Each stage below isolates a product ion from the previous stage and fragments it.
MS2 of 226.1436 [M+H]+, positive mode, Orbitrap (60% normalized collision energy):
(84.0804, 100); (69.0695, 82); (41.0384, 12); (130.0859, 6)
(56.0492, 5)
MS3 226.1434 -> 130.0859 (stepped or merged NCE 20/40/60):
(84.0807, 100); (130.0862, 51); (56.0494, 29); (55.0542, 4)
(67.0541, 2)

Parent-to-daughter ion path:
C12H20NO3+ -(C6H8O)-> C6H12NO2+
FORMULA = C12H19NO3
SMILES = C1(C(=O)O)CCCCN1C(=O)C1CCCC1
